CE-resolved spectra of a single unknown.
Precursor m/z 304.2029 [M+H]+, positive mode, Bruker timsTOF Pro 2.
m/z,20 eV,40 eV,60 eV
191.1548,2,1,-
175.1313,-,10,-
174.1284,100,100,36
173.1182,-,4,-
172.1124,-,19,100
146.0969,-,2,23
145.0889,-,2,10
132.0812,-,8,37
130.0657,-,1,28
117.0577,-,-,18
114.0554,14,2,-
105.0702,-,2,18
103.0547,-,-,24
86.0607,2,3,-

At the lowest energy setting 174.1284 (C12H16N+) is the base peak; at the highest, 172.1124 (C12H14N+) is.
Key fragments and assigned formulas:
174.1284 C12H16N+; 172.1124 C12H14N+; 146.0969 C10H12N+; 132.0812 C9H10N+; 130.0657 C9H8N+; 117.0577 C8H7N+; 114.0554 C5H8NO2+; 105.0702 C8H9+
Determine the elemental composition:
C17H25N3O2
Which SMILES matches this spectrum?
CC(=O)N(C)CC(=O)NC(C)c1cccc(N2CCCC2)c1
